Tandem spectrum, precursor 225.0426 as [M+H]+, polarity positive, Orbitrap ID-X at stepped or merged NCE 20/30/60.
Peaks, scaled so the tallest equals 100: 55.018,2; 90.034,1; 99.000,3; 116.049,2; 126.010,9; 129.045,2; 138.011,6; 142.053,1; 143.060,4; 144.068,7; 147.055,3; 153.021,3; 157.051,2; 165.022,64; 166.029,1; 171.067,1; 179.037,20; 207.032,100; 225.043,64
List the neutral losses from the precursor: H2O (water) to 207.032, CH2O2 (formic acid (or H2O + CO)) to 179.037, C2H4O2 (acetic acid) to 165.022. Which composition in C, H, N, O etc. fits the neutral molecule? C10H9ClN2O2. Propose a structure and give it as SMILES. O=C(O)CCc1nc2c(Cl)cccc2[nH]1.
